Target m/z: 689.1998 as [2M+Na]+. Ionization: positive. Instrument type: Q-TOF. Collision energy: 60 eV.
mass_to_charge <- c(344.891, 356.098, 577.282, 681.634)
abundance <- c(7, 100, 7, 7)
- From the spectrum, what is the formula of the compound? C12H14F3N5O3
